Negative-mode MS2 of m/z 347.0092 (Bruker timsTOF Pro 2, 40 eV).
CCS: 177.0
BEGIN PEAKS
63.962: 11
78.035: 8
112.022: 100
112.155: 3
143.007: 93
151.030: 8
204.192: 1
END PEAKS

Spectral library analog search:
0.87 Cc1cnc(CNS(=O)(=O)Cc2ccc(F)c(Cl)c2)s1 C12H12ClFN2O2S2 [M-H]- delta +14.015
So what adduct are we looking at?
[M-H]-
Elemental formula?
C13H14ClFN2O2S2
For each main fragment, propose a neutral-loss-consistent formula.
143.007 C7H5ClF-; 112.022 C5H6NS-; 63.962 O2S-
Molecular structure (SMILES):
c1cc(F)c(Cl)cc1CS(=O)(=O)NCc1nc(C)c(C)s1
